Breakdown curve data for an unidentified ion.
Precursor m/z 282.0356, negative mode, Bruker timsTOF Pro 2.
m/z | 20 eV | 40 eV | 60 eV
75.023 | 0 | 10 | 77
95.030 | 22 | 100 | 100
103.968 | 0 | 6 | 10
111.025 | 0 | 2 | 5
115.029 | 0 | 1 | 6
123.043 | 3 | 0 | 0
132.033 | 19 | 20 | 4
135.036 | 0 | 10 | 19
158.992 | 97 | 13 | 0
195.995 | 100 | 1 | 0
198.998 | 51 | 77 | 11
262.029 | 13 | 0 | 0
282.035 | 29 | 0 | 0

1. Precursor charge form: [M-H]-
2. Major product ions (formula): 262.029 C11H8N3O3S-; 158.992 C6H4FO2S-; 95.030 C6H4F-; 75.023 C6H3-
3. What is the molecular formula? C11H10FN3O3S
4. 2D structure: O=S(=O)(Nc1nnc(C2CC2)o1)c1ccccc1F
